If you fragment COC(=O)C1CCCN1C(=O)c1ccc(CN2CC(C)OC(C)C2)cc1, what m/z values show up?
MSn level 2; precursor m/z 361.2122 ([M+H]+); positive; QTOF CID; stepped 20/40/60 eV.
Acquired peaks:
246.115:100.0 361.209:67.3 214.083:29.2 186.093:14.4 149.072:3.2 269.030:3.0 308.151:3.0
Ion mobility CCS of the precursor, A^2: 191.3
